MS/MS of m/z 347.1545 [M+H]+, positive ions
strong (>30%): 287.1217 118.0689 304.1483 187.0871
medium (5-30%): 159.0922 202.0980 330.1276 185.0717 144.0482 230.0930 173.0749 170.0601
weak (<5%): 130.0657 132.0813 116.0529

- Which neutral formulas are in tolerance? C12H17F3N8O (-1.5 ppm), C17H22N4O2S (+2.5 ppm), C24H23Cl (-4.6 ppm), C18H23N2O3P (+7.5 ppm), C9H21ClF2N8O2 (+8.1 ppm); 69 CHNOPSFCl formulas within 10 ppm
- Identify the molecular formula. C17H22N4O2S
- Product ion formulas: 304.1483 C16H22N3OS+; 287.1217 C16H19N2OS+; 118.0689 C5H12NS+
- Losses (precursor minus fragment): CHNO (isocyanic acid) to 304.1483
- Which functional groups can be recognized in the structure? amide; urea; thioether; benzene ring; indole; pyrrolidine
- Report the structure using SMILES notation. CSC1CCN(C(=O)C(Cc2c[nH]c3ccccc23)NC(N)=O)C1
- Which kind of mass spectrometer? Bruker timsTOF Pro 2
- CE: 20 eV
- CCS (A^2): 178.7
